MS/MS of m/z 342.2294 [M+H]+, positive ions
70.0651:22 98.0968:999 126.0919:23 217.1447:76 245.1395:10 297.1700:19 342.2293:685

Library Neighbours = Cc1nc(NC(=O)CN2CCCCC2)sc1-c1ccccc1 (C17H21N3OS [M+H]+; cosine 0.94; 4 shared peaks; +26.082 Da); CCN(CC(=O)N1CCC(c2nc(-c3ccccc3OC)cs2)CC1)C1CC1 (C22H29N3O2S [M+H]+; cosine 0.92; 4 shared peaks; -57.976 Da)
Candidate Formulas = C19H27N5O (+1.7 ppm), C15H32FNO6 (+2.2 ppm), C17H32N3O2P (-3.2 ppm), C15H33ClFN3O2 (-7.1 ppm), C13H32ClN5O3 (+8.1 ppm); 18 CHNOPSFCl formulas within 10 ppm
Formula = C19H27N5O
Fragments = 217.1447 C12H17N4+, 98.0968 C6H12N+
Groups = amide, tertiary amine, benzene ring, imidazole
Smiles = CN(C)C1(C(=O)N2CCCN(c3nc4ccccc4[nH]3)CC2)CCC1
Instrument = Bruker timsTOF Pro 2
Collision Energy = 20 eV
Ccs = 175.7
